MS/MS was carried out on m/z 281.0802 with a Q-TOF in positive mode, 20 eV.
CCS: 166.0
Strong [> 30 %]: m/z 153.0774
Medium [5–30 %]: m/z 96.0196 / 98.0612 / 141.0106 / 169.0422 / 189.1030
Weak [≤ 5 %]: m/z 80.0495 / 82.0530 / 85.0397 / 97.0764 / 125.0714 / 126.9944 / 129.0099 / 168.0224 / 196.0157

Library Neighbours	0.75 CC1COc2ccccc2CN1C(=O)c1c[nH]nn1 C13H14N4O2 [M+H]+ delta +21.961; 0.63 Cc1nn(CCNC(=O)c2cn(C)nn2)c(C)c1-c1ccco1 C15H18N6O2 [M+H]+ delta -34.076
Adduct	[M+H]+
Candidate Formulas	C12H13ClN4O2 (+0.8 ppm), C8H14FN4O4P (-2.7 ppm), C9H13FN2O7 (+8.0 ppm), C5H15F3N6S2 (-8.0 ppm), C7H13FN6O3S (-8.8 ppm); 44 CHNOPSFCl formulas within 10 ppm
Formula	C12H13ClN4O2
Fragments	153.0774 C6H9N4O+; 141.0106 C7H6ClO+; 96.0196 C3H2N3O+
Name	N-[2-(4-chlorophenoxy)propyl]-1H-1,2,3-triazole-4-carboxamide
Smiles	c1cc(OC(C)CNC(=O)c2c[nH]nn2)ccc1Cl
